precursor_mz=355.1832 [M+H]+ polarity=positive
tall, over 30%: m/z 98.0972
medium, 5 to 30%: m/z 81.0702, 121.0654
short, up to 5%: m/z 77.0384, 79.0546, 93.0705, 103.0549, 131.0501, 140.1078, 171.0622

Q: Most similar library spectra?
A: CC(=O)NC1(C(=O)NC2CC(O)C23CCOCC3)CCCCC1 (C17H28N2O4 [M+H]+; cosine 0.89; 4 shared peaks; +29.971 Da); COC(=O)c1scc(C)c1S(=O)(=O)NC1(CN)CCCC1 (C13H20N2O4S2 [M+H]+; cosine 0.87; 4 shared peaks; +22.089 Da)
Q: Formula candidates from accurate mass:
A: C18H24F2N2O3 (+1.2 ppm), C15H29Cl2FN4 (+1.7 ppm), C17H29ClF2O3 (-4.0 ppm), C12H27ClN6O4 (-6.5 ppm), C24H22N2O (+7.7 ppm); 48 CHNOPSFCl formulas within 10 ppm
Q: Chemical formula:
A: C18H24F2N2O3
Q: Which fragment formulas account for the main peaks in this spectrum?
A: 98.0972 C6H12N+, 81.0702 C6H9+
Q: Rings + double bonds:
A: 7
Q: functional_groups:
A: amide, benzene ring
Q: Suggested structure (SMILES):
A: CC(=O)NC1(C(=O)NCCc2ccc(OC(F)F)cc2)CCCCC1
Q: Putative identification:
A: N-{2-[4-(difluoromethoxy)phenyl]ethyl}-1-acetamidocyclohexane-1-carboxamide
Q: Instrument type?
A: Bruker timsTOF Pro 2
Q: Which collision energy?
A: 60 eV
Q: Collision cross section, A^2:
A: 174.8
